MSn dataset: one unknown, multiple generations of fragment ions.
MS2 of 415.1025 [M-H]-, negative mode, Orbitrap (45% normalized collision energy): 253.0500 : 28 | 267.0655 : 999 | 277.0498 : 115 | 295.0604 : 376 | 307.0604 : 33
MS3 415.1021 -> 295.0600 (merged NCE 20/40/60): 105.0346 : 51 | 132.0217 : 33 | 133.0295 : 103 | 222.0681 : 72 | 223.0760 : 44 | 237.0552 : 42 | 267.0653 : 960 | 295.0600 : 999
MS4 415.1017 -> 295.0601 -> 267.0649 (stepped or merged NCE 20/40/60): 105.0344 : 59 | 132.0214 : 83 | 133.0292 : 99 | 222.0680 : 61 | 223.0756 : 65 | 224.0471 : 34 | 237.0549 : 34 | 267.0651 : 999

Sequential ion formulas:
C21H19O9- -(C4H8O4)-> C17H11O5- -(CO)-> C16H11O4-
formula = C21H20O9
class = Isoflavonoids / Isoflavonoid C-glycosides
np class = Shikimates and Phenylpropanoids; Isoflavonoids
smiles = O=c1c(-c2ccc(O)cc2)coc2c(C3OC(CO)C(O)C(O)C3O)c(O)ccc12
name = Puerarin
main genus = Pueraria
